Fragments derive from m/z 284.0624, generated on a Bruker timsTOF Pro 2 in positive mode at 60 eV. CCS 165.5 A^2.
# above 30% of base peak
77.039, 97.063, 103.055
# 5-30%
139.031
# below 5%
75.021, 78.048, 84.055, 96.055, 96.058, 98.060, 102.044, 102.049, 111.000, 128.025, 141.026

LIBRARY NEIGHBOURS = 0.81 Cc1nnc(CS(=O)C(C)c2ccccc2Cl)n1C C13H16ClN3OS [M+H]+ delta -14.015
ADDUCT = [M+H]+
CANDIDATE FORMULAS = C9H17NO5S2 (+1.1 ppm), C12H14ClN3OS (+1.8 ppm), C10H5N9O2 (-5.3 ppm); 39 CHNOPSFCl formulas within 10 ppm
FORMULA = C12H14ClN3OS
FRAGMENTS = 139.031 C8H8Cl+; 103.055 C8H7+; 77.039 C6H5+
DIAGNOSTIC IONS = 77.039 = phenyl
SMILES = CC(c1ccc(Cl)cc1)S(=O)Cc1nncn1C
